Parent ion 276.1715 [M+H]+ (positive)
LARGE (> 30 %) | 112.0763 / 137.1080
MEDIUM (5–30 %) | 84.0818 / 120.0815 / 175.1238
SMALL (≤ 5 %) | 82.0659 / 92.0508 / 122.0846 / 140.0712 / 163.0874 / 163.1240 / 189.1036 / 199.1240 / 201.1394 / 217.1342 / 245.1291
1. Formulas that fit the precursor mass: C13H26NO3P (-2.9 ppm), C15H21N3O2 (+3.1 ppm), C14H26ClNO2 (-3.6 ppm), C8H18FN9O (+8.7 ppm); 9 CHNOPSFCl formulas within 10 ppm
2. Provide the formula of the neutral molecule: C15H21N3O2
3. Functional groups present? amide, lactam, pyridine
4. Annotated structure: CN1C(=O)CCCC1C(=O)Nc1nc(C)ccc1CC
5. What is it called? N-(3-ethyl-6-methylpyridin-2-yl)-1-methyl-6-oxopiperidine-2-carboxamide
6. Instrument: Bruker timsTOF Pro 2
7. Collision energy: 40 eV
8. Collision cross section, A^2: 163.9
